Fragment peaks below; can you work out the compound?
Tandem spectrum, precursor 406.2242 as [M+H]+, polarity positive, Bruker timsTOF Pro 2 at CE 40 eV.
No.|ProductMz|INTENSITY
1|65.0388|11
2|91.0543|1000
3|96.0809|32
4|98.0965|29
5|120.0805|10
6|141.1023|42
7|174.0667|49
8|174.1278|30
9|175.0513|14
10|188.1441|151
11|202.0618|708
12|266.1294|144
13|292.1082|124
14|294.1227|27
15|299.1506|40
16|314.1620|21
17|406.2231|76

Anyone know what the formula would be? C23H27N5O2
Substructures: amide, tertiary amine, benzene ring, pyridine, piperidine, pyrazole
Name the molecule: N-[(1-benzylpiperidin-2-yl)methyl]-1-(1-methyl-1H-pyrazol-4-yl)-6-oxo-1,6-dihydropyridine-3-carboxamide
Top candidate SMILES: Cn1cc(-n2cc(C(=O)NCC3CCCCN3Cc3ccccc3)ccc2=O)cn1
